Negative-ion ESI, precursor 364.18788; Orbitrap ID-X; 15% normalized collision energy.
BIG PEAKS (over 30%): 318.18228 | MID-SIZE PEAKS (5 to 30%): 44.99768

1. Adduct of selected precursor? [M+HCOO]-
2. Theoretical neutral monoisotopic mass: 319.1896
3. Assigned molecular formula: C17H25N3O3
4. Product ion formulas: 318.18228 C17H24N3O3-
5. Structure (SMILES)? COC(C)C(=O)Nc1cccc(NC(=O)CCC2CCNC2)c1
